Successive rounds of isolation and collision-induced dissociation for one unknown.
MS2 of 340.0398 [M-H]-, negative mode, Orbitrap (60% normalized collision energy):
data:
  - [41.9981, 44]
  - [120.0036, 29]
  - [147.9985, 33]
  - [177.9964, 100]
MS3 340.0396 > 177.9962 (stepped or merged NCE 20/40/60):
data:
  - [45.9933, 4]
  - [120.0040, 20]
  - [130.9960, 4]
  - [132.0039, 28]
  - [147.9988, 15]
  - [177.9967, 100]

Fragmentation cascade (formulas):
C16H10N3O4S- -(C8H6N2O2)-> C8H4NO2S-
Elemental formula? C16H11N3O4S
SMILES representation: c1cc(C(N)=O)ccc1NC(=O)c1cc2cc([N+](=O)[O-])ccc2s1
